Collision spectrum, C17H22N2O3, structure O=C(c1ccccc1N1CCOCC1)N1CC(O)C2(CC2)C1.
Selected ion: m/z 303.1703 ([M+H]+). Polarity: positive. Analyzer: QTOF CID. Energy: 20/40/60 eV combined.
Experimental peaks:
Product m/z = 77.0398, 91.0553, 105.0347, 115.0552, 128.0518, 132.0454, 132.0817, 143.0736, 144.0816, 146.0607, 160.0765, 172.0764, 190.0868, 303.1708
INTENSITY = 6, 11, 12, 8, 3, 6, 15, 6, 37, 13, 22, 5, 100, 72
ion = C6H5+, -, C7H5O+, C9H7+, C9H6N+, C8H6NO+, C9H10N+, C10H9N+, C10H10N+, C9H8NO+, C10H10NO+, C11H10NO+, C11H12NO2+, C17H23N2O3+
Collision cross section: 170.5
